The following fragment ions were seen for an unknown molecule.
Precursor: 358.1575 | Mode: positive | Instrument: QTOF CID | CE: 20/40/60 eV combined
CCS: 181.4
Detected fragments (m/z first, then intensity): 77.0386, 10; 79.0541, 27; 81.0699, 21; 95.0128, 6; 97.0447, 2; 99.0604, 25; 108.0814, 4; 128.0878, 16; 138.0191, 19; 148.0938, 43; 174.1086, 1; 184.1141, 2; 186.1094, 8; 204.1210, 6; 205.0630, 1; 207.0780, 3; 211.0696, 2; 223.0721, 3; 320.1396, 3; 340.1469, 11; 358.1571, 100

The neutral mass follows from [M+H]+ as 358.1575 - 1.0073 = 357.1502 Da.
Against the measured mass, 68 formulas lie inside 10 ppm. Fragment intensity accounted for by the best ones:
C16H21F2N3O4 +0.6 ppm, 99%
C14H23F4N3OS +1.2 ppm, 98%
C10H25FN7O2PS -2.8 ppm, 99%
Tied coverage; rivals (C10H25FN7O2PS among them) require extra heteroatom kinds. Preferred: C16H21F2N3O4, +0.6 ppm, RDBE 7.
So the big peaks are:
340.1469 C16H20F2N3O3+, loss of water (H2O)
186.1094 C10H14F2N+, loss of C6H8N2O4
148.0938 C7H12F2N+, loss of C9H10N2O4
138.0191 C6H4NO3+, loss of C10H18F2N2O
128.0878 C7H11FN+, loss of C9H11FN2O4
99.0604 C6H8F+, loss of C10H14FN3O4
81.0699 C6H9+, loss of C10H13F2N3O4
79.0541 C6H7+, loss of C10H15F2N3O4
77.0386 C6H5+, loss of C10H17F2N3O4
Fragments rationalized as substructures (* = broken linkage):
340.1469 *C1(CNC(=O)c2ccc(C(N)=O)o2)CN(CC2CCC(F)(F)C2)C1
186.1094 *CC1(*)CN(CC2CCC(F)(F)C2)C1
138.0191 *C(=O)c1ccc(C(N)=O)o1
Formula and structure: C16H21F2N3O4; NC(=O)c1ccc(C(=O)NCC2(O)CN(CC3CCC(F)(F)C3)C2)o1
